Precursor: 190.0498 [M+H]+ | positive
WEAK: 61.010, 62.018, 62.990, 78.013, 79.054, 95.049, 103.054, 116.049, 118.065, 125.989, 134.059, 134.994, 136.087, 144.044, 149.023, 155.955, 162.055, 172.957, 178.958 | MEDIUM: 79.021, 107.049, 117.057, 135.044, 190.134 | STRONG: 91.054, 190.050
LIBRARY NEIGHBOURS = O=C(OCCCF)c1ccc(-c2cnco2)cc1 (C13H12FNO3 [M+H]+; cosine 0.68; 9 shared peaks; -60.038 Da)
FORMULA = C10H7NO3
FRAGMENTS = 117.057 C8H7N+; 116.049 C8H6N+; 107.049 C7H7O+
GROUPS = carboxylic acid, benzene ring
NAME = 4-(1,3-Oxazol-5-yl)benzoic Acid
SMILES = O=C(O)c1ccc(-c2cnco2)cc1
INSTRUMENT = Orbitrap ID-X
COLLISION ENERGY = NCE 20/45 merged
